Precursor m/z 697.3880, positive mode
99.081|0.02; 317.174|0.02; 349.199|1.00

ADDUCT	[2M+H]+
FORMULA	C16H24N6O3
GROUPS	methoxy, tertiary amine, morpholine
NAME	4-(2-{4-[3-(1-methoxycyclopentyl)-1,2,4-oxadiazol-5-yl]-1H-1,2,3-triazol-1-yl}ethyl)morpholine
SMILES	COC1(c2noc(-c3cn(CCN4CCOCC4)nn3)n2)CCCC1
INSTRUMENT	Bruker timsTOF Pro 2
COLLISION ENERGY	20 eV
CCS	253.9
